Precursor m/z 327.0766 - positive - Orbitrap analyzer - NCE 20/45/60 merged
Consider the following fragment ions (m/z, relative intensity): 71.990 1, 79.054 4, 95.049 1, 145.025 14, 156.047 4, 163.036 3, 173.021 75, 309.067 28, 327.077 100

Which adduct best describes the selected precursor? [M+H]+
If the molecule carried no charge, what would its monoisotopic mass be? 326.0701
Top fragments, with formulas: 309.067 C15H12F3N2S+, 173.021 C8H4F3O+, 145.025 C7H4F3+, 79.054 C6H7+
What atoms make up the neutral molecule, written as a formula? C15H13F3N2OS
Suggested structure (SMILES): C1CCc2nc(NC(=O)c3cccc(C(F)(F)F)c3)sc2C1
